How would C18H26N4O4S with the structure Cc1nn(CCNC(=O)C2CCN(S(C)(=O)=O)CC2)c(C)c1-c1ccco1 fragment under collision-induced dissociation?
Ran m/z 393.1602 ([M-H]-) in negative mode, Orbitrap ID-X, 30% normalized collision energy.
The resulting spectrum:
393.159 14
315.182 7
161.071 100
93.996 43
78.985 6
